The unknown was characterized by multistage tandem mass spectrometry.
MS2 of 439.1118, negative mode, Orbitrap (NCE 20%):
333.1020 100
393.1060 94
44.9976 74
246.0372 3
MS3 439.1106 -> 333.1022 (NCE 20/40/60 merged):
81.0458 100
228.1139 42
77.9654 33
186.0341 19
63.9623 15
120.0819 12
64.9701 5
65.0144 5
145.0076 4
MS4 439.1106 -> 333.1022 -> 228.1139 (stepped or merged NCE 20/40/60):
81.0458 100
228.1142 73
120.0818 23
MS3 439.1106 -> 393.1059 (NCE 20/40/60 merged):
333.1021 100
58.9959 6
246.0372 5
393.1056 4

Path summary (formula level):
C18H23N4O5S2- -(C3H6O2S)-> C15H17N4O3S- -(C2H3NO2S)-> C13H14N3O-
C18H23N4O5S2- -(CH2O2)-> C17H21N4O3S2-
State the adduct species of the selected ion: [M+HCOO]-. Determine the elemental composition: C17H22N4O3S2. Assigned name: N-(3,5-DIMETHYLPHENYL)-1-METHYL-3-(THIOMORPHOLINE-4-SULFONYL)-1H-PYRAZOLE-4-CARBOXAMIDE. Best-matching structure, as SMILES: Cc1cc(C)cc(NC(=O)c2cn(C)nc2S(=O)(=O)N2CCSCC2)c1.
